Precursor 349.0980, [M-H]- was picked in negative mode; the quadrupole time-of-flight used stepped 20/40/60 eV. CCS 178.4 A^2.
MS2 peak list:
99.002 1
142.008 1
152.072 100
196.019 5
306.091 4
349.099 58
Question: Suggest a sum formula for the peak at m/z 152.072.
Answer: C8H10NO2-
Question: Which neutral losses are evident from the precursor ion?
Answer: CHNO (isocyanic acid) to 306.091
Question: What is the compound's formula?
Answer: C15H18N4O4S
Question: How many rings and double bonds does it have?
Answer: 9
Question: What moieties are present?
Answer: amide; imide; thiazole
Question: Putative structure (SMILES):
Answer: C1CCC2C(=O)N(CCC(=O)Nc3ncc(C(N)=O)s3)C(=O)C2C1
